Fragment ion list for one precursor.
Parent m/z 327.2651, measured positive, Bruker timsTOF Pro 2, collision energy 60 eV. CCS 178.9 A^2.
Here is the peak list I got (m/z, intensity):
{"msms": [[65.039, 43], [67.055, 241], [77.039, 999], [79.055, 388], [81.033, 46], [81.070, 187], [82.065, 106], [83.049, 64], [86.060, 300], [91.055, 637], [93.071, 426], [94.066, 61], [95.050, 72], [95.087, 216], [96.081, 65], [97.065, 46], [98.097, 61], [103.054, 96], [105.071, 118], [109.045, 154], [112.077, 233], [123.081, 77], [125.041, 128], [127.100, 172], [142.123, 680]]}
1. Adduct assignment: [M+H]+
2. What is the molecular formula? C18H34N2O3
3. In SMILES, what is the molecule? CCOC1CC(NCC(C)(C)N2CCOCC2)C12CCOCC2
